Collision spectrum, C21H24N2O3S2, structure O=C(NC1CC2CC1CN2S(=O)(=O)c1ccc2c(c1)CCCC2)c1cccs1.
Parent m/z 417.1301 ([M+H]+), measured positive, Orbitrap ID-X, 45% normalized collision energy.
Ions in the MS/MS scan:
Faint, below 5%: [79.054 [C6H7+]	138.037 [C7H8NS+]	224.074 [C11H14NO2S+]	262.090 [C14H16NO2S+]	264.105 [C14H18NO2S+]]
Moderate, 5-30%: [128.016 [C5H6NOS+]	149.096	159.092	195.047 [C10H11O2S+]]
Intense, above 30% of base peak: [110.990 [C5H3OS+]]
